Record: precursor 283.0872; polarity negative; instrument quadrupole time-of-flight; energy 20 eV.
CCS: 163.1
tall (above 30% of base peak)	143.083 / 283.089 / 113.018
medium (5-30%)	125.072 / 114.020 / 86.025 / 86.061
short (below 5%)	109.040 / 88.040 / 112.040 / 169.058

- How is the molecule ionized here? [M-H]-
- What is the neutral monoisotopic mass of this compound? 284.0943
- Suggest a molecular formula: C11H16N4O3S
- Formula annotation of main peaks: 143.083 C6H11N2O2-; 125.072 C6H9N2O-; 113.018 C4H5N2S-
- Structural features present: amide; urea; morpholine; thiazole
- Candidate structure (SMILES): CNC(=O)C1CN(C(=O)Nc2nc(C)cs2)CCO1
